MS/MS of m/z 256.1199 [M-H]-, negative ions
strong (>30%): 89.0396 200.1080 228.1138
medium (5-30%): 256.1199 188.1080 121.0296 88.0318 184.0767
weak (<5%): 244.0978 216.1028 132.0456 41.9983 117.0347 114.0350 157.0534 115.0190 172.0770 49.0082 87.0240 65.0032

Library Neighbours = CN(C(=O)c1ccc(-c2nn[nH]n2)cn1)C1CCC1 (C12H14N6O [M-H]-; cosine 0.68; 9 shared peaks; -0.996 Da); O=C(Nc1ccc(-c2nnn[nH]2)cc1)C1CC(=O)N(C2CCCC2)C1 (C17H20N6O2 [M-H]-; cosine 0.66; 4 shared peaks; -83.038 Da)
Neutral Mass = 257.1277
Formula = C13H15N5O
Diagnostic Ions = 41.9983 = cyanate
Smiles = CC1CCCN1C(=O)c1ccc(-c2nn[nH]n2)cc1
Instrument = Orbitrap ID-X, MSn scans merged into one pseudo-MS2
Collision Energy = merged NCE 20/30/40/60
